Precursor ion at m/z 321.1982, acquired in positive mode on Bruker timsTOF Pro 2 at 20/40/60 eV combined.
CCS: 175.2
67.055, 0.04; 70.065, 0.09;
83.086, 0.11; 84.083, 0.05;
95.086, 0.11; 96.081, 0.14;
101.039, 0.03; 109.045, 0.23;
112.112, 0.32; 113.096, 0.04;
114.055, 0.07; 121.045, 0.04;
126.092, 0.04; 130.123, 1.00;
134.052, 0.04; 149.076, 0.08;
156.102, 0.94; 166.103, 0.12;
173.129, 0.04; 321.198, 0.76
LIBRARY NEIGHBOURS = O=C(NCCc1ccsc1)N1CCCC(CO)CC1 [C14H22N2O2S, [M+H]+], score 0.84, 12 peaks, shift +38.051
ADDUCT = [M+H]+
FORMULA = C18H25FN2O2
FRAGMENTS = 166.103 C10H13FN+; 156.102 C8H14NO2+; 130.123 C7H16NO+; 112.112 C7H14N+; 109.045 C7H6F+; 96.081 C6H10N+; 95.086 C7H11+; 83.086 C6H11+
DIAGNOSTIC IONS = 109.045 = fluorobenzyl; 84.083 = tetrahydropyridinium (piperidine type)
GROUPS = alcohol; urea; benzene ring; piperidine; aryl fluoride
NAME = N-{[1-(2-fluorophenyl)cyclopropyl]methyl}-4-(hydroxymethyl)-4-methylpiperidine-1-carboxamide
SMILES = CC1(CO)CCN(C(=O)NCC2(c3ccccc3F)CC2)CC1
